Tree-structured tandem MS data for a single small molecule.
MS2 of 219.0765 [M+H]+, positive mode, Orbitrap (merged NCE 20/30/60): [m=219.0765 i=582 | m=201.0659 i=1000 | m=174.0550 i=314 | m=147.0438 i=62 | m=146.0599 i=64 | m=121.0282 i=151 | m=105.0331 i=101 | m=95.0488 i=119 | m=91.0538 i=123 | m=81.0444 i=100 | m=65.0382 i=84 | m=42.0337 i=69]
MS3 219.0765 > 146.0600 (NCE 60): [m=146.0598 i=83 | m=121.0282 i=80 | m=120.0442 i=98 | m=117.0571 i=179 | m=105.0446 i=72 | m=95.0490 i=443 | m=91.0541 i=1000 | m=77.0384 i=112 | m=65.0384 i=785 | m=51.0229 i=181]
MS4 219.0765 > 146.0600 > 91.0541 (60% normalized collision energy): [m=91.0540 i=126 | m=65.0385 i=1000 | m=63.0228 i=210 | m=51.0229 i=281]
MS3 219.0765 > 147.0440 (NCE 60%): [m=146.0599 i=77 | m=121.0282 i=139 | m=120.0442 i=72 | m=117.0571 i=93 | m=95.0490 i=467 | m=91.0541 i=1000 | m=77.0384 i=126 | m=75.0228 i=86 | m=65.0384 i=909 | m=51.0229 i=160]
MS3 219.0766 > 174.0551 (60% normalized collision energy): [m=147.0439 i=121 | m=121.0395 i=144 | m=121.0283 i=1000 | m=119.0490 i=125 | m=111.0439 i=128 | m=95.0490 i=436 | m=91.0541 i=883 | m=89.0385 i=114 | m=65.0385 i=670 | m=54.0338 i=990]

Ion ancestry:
C11H11N2O3+ -(CH3NO)-> C10H8NO2+
Give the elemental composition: C11H10N2O3. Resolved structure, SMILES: Cn1cc(Oc2ccccc2C(=O)O)cn1.
